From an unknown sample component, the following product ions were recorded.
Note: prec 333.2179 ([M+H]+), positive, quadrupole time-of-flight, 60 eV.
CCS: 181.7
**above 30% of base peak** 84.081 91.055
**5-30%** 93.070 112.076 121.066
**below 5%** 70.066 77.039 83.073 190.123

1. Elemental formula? C19H28N2O3
2. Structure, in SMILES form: O=C(COc1ccccc1CNCC1(O)CCCC1)N1CCCC1
3. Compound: 2-[2-({[(1-hydroxycyclopentyl)methyl]amino}methyl)phenoxy]-1-(pyrrolidin-1-yl)ethan-1-one
